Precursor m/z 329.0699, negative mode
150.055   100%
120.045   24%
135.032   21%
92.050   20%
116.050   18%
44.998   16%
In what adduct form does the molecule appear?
[M+Cl]-
Theoretical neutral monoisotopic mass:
294.1004
Molecular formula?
C17H14N2O3
Q: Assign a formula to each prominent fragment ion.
150.055 C8H8NO2-, 120.045 C7H6NO-, 116.050 C8H6N-, 92.050 C6H6N-, 44.998 CHO2-
What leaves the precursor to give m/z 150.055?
C9H6ClNO
What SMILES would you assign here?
N(C(=O)c1c[nH]c2ccccc12)c1ccccc1C(=O)OC
Known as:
Cephalandole B
Which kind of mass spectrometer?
Orbitrap ID-X
Energy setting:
NCE 60%
